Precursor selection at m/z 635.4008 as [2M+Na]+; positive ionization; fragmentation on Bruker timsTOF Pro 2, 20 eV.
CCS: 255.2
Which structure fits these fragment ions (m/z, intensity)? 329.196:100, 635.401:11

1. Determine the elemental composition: C16H26N4O2
2. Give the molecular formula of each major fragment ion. 329.196 C16H26N4NaO2+
